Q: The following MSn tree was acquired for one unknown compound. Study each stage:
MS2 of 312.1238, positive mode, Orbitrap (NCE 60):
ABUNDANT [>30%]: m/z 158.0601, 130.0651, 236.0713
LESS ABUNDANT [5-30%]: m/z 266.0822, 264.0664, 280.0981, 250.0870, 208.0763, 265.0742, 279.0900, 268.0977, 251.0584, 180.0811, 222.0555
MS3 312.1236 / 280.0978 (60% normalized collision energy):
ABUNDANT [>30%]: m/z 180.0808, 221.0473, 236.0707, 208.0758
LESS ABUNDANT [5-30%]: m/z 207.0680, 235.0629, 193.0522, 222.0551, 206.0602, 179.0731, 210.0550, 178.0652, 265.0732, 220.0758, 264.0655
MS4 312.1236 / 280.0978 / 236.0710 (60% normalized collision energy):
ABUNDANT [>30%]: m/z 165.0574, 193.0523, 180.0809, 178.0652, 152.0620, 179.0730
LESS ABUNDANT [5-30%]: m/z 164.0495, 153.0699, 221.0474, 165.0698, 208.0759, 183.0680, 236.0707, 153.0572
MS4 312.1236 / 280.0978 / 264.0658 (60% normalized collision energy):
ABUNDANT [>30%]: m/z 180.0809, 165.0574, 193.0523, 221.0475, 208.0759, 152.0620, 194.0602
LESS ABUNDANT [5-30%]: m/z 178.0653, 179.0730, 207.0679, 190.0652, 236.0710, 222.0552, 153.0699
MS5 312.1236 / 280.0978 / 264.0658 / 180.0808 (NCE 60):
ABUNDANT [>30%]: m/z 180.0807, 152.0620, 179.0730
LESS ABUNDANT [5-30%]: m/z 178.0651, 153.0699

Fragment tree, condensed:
C18H18NO4+, minus CH4O gives C17H14NO3+, minus C2H4O gives C15H10NO2+
C18H18NO4+, minus CH4O gives C17H14NO3+, minus CH4 gives C16H10NO3+
Question: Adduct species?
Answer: [M+H]+
Question: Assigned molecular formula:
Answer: C18H17NO4
Question: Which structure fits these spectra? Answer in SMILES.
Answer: COc1cc(OC)c(C=C2C(=O)Nc3ccccc32)c(OC)c1
